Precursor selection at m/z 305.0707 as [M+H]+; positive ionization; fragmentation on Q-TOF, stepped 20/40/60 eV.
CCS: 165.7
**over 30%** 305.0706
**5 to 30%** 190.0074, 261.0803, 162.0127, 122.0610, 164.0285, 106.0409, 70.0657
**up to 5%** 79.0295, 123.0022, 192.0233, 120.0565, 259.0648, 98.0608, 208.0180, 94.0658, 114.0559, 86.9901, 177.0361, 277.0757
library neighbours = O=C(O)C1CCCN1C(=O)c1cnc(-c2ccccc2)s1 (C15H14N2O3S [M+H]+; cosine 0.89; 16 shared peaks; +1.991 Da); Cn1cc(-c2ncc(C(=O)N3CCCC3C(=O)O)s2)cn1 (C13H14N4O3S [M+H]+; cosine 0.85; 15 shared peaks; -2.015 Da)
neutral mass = 304.0630
formula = C13H12N4O3S
fragments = 261.0803 C12H13N4OS+; 190.0074 C8H4N3OS+; 162.0127 C7H4N3S+
groups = carboxylic acid, amide, pyrrolidine, thiazole, pyrimidine
smiles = O=C(O)C1CCCN1C(=O)c1cnc(-c2ncccn2)s1
name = 1-[2-(pyrimidin-2-yl)-1,3-thiazole-5-carbonyl]pyrrolidine-2-carboxylic acid
